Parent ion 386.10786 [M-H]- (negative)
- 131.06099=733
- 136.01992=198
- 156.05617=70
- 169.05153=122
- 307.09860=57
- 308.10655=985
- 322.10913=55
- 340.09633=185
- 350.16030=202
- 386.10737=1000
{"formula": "C18H18FN5O2S", "fragments": "308.10655 C17H13FN4O-, 307.09860 C17H12FN4O-, 169.05153 C9H5N4-", "groups": "methoxy, aniline nitrogen, benzene ring, aryl fluoride", "name": "Atuveciclib", "smiles": "COc1cc(F)ccc1-c1ncnc(Nc2cccc(CS(C)(=N)=O)c2)n1", "instrument": "Orbitrap ID-X", "collision_energy": "NCE 20/30/60 merged"}
